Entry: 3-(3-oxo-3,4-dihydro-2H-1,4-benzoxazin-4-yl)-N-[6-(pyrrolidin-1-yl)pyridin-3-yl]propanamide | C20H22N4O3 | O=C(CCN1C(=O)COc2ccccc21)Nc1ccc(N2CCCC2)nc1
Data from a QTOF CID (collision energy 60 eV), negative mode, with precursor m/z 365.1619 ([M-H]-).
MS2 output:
Tall: 120.0459,148.0408,118.0302. Medium: 93.0344. Short: 92.0521.
